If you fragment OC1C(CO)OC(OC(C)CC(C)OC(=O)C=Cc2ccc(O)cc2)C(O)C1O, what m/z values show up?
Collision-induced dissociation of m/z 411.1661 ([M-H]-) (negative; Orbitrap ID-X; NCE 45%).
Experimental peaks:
145.029:999[C9H5O2-] 119.050:958[C8H7O-] 163.040:810[C9H7O3-] 59.013:103[C2H3O2-] 101.024:52[C4H5O3-] 71.013:50[C3H3O2-] 117.034:48[C8H5O-] 118.042:44[C8H6O-]
